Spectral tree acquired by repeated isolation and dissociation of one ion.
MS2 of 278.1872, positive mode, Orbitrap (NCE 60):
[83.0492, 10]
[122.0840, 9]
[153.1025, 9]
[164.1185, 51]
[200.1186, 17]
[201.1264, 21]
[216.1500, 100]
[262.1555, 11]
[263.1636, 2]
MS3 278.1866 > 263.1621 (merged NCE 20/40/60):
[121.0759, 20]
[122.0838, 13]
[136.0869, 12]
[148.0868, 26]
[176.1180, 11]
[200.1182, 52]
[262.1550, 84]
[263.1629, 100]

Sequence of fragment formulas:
C15H24N3O2+ -(CH3)-> C14H21N3O2+
Adduct	[M+H]+
Formula	C15H23N3O2
Smiles	Cc1cc(C(C)C)nc(N2CCC(CC(=O)O)CC2)n1
